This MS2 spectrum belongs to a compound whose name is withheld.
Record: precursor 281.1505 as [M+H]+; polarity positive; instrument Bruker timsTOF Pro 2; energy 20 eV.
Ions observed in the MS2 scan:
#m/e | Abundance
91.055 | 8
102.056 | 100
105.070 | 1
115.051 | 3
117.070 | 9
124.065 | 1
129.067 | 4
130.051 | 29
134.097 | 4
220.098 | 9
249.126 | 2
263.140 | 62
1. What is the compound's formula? C14H20N2O4
2. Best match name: methyl N-{[(1-hydroxy-3-phenylpropan-2-yl)carbamoyl]methyl}-N-methylcarbamate
3. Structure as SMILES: COC(=O)N(C)CC(=O)NC(CO)Cc1ccccc1
